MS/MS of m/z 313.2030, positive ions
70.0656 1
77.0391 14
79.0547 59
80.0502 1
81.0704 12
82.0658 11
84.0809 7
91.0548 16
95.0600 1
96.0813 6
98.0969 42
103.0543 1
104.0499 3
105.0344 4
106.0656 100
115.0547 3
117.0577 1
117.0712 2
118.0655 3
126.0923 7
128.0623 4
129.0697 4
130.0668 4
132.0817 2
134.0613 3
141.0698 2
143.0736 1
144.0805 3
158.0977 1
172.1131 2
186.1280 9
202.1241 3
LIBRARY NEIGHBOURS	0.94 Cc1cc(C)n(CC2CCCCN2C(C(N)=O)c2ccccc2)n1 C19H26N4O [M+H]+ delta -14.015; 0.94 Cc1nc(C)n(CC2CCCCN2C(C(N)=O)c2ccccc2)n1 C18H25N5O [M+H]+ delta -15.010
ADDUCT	[M+H]+
CANDIDATE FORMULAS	C10H26ClFN8 (+1.4 ppm), C18H24N4O (+2.3 ppm), C11H21FN10 (+7.2 ppm); 20 CHNOPSFCl formulas within 10 ppm
FORMULA	C18H24N4O
PRECURSOR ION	C18H25N4O+
FRAGMENTS	186.1280 C13H16N+, 106.0656 C7H8N+, 98.0969 C6H12N+, 91.0548 C7H7+, 82.0658 C5H8N+, 81.0704 C6H9+, 79.0547 C6H7+, 77.0391 C6H5+
SMILES	Cc1cnn(CC2CCCCN2C(C(N)=O)c2ccccc2)c1
INSTRUMENT	Bruker timsTOF Pro 2
COLLISION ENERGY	60 eV
CCS	172.7
